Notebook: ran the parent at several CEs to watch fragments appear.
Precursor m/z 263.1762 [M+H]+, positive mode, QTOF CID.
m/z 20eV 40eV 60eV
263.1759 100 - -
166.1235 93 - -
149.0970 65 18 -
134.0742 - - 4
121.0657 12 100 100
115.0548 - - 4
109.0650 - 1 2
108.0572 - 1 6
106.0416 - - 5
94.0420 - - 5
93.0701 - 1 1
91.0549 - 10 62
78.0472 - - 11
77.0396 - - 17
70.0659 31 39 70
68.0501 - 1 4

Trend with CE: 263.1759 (C15H23N2O2+) dominant early, 121.0657 (C8H9O+) dominant late.
{"fragments": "166.1235 C10H16NO+, 149.0970 C10H13O+, 121.0657 C8H9O+, 91.0549 C7H7+, 78.0472 C6H6+, 77.0396 C6H5+, 70.0659 C4H8N+", "formula": "C15H22N2O2", "smiles": "COc1cccc(CC(C)NC(=O)C2CCCN2)c1"}
